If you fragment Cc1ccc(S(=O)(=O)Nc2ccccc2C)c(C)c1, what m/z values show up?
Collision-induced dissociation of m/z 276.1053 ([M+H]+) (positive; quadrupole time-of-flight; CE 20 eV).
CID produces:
Minor: [166.031 [C8H8NOS+]]
Moderate: [106.067 [C7H8N+] 107.077 212.144]
Major: [105.071 [C8H9+] 107.073 [C7H9N+]]
